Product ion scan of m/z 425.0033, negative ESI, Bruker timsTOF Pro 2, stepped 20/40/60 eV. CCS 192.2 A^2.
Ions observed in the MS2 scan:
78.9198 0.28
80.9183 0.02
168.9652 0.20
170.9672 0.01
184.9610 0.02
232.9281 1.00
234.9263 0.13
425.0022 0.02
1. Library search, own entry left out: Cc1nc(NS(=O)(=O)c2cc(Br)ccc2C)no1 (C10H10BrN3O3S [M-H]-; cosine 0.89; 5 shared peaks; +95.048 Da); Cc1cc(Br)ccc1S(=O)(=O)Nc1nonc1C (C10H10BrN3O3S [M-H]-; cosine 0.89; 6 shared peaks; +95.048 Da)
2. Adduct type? [M-H]-
3. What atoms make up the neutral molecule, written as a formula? C14H15BrN6O3S
4. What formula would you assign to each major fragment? 232.9281 C7H6BrO2S-, 168.9652 C7H6Br-, 78.9198 Br-
5. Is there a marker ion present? 78.9198 = bromide
6. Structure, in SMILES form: Cc1nc(Cn2nnc(NS(=O)(=O)c3ccc(Br)c(C)c3)c2C)no1
